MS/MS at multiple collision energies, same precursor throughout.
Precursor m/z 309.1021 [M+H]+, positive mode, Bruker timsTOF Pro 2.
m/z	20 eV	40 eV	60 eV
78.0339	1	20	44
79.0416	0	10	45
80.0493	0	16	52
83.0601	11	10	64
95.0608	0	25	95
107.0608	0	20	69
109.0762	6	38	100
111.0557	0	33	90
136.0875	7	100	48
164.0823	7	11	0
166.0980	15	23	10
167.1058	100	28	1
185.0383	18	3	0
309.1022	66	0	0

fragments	185.0383 C7H9N2O2S+; 166.0980 C8H12N3O+; 164.0823 C8H10N3O+; 136.0875 C7H10N3+; 111.0557 C5H7N2O+; 109.0762 C6H9N2+; 107.0608 C6H7N2+; 95.0608 C5H7N2+
formula	C13H16N4O3S
smiles	Cn1cc(C2CN(S(=O)(=O)c3cccnc3)CCO2)cn1
